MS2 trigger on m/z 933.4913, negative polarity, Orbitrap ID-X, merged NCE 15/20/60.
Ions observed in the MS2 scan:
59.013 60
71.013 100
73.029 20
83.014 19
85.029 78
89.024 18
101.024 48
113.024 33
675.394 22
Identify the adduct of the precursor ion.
[M+HCOO]-
Neutral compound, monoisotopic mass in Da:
888.4930
Which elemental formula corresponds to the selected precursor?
C42H77O22-
Determine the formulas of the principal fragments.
113.024 C5H5O3-; 101.024 C4H5O3-; 85.029 C4H5O2-; 71.013 C3H3O2-; 59.013 C2H3O2-
Which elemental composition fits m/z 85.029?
C4H5O2-
Precursor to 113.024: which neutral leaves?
C37H72O19
Characteristic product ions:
113.024 = hexuronic-acid or hexose ring fragment; 59.013 = acetate or sugar cross-ring ion
Write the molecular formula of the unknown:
C41H76O20
What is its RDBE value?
4
Into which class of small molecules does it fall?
Fatty Acyls / Fatty acyl glycosides
Functional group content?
ester; alcohol; methoxy; glycoside; long alkyl chain
Putative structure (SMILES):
COC(=O)CC(CCCCCCCCCCCC(CCCCCC(C)OC1OC(CO)C(O)C(O)C1O)OC1OC(CO)C(O)C(O)C1O)OC1OC(CO)C(O)C(O)C1O
Identify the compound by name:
methyl 3,15,21-tris[[3,4,5-trihydroxy-6-(hydroxymethyl)oxan-2-yl]oxy]docosanoate
